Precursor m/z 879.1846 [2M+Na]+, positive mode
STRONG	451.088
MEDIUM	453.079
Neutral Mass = 428.0977
Formula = C20H20N4O3S2
Instrument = Bruker timsTOF Pro 2
Collision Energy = 60 eV
Ccs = 282.3
